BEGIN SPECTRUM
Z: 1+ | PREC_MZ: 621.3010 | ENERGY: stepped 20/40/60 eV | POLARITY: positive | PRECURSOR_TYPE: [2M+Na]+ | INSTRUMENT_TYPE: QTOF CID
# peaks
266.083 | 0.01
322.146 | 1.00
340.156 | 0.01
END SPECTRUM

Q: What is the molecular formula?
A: C15H25NO3S
Q: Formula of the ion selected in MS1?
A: C30H50N2NaO6S2+
Q: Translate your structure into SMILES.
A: COc1cc(C)c(S(=O)(=O)NC(C)(C)C)cc1C(C)C
